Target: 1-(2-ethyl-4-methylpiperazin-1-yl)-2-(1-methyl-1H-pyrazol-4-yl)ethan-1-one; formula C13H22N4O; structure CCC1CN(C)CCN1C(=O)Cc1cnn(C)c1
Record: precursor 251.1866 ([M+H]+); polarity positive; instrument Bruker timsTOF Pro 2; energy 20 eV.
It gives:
>30% | 251.1866 [C13H23N4O+]; 129.1391 [C7H17N2+]
5-30% | 126.0914 [C7H12NO+]; 95.0607 [C5H7N2+]
<5% | 208.1454 [C11H18N3O+]; 180.1138 [C9H14N3O+]; 166.0979 [C8H12N3O+]; 127.1232 [C7H15N2+]; 98.0960 [C6H12N+]; 86.0960 [C5H12N+]
CCS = 153.5
